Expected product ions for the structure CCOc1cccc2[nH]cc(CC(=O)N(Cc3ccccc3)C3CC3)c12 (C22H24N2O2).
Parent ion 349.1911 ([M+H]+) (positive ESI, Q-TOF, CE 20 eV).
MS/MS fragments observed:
91.0544 (11) (C7H7+)
148.1125 (100) (C10H14N+)
174.0918 (67) (C11H12NO+)
258.1368 (2) (C15H18N2O2+)
264.1389 (33)
292.1327 (2) (C19H18NO2+)
349.1918 (69) (C22H25N2O2+)
